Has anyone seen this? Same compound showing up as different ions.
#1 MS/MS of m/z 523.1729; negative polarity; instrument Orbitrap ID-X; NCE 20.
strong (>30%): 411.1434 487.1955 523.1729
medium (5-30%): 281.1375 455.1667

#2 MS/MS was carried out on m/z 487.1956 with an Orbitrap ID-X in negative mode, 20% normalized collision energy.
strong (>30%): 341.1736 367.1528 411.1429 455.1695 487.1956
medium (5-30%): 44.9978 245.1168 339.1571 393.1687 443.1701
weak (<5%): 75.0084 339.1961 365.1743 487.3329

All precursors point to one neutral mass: 488.2035 from 523.1729 as [M+Cl]-, 488.2029 from 487.1956 as [M-H]-.
Proposed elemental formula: C26H32O9. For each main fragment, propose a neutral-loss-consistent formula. from the [M+Cl]- precursor, 487.1955 C26H31O9-; 281.1375 C15H21O5-. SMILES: C=C1CC2C3(C)C(=C(O)C(=O)C2(C)C2(C(=O)OC)C(=O)C(C)OC(=O)C12C)C(C)(C)C(=O)CC3O.
